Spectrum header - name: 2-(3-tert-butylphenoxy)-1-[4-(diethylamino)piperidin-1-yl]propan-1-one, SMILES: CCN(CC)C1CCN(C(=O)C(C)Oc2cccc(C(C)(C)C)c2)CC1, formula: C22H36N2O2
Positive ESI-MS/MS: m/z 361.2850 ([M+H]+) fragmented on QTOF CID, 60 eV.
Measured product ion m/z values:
77.0390 [0.095]
79.0543 [0.082]
82.0657 [0.104]
83.0733 [0.101]
84.0810 [0.202]
91.0547 [0.747]
93.0706 [0.124]
105.0706 [0.903]
107.0863 [0.102]
112.1125 [0.103]
115.0554 [0.083]
117.0708 [0.120]
118.0778 [0.119]
131.0863 [0.167]
133.1021 [1.000]
177.1283 [0.271]
Collision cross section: 188.9
